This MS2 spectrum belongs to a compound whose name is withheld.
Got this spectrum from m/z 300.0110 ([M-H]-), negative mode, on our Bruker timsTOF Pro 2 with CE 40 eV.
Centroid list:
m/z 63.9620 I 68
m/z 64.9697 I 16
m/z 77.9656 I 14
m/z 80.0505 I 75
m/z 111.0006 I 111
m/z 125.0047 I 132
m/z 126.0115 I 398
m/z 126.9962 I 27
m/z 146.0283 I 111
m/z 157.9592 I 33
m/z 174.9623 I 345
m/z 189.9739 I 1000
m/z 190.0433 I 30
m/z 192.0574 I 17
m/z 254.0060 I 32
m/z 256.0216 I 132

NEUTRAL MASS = 301.0176
FRAGMENTS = 256.0216 C11H11ClNO2S-; 189.9739 C6H5ClNO2S-; 174.9623 C6H4ClO2S-; 157.9592 C6H3ClOS-; 146.0283 C5H8NO2S-; 111.0006 C6H4Cl-; 80.0505 C5H6N-; 63.9620 O2S-
NEUTRAL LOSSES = CO2 (carbon dioxide) to 256.0216
FORMULA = C12H12ClNO4S
RDBE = 7
GROUPS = carboxylic acid, sulfonamide, benzene ring, aryl chloride
SMILES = O=C(O)c1ccc(Cl)cc1S(=O)(=O)NC1C=CCC1
